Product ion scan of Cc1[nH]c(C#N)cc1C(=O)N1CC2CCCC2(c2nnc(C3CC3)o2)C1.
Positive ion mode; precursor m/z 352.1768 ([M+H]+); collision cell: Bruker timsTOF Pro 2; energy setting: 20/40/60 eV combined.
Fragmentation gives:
78.035 3 C5H4N+
105.046 5 C6H5N2+
110.097 4 C7H12N+
133.041 82 C7H5N2O+
135.093 2 C8H11N2+
152.119 5 C8H14N3+
177.104 9 C10H13N2O+
191.119 7 C11H15N2O+
220.145 100 C12H18N3O+
246.125 16 C13H16N3O2+
352.177 42
